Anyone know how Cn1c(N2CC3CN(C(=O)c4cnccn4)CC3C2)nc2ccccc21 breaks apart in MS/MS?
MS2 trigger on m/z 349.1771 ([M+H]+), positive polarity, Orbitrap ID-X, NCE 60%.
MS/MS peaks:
- moderate, 5–30 %: 94.065 [C6H8N+],125.034,133.076 [C8H9N2+],134.071 [C7H8N3+],146.071 [C8H8N3+],174.103 [C10H12N3+],184.087 [C11H10N3+],186.102 [C11H12N3+],212.118 [C13H14N3+],227.129 [C13H15N4+],269.140 [C15H17N4O+]
- major, > 30 %: 97.040,148.087 [C8H10N3+],160.087 [C9H10N3+],198.102 [C12H12N3+],349.176 [C19H21N6O+]
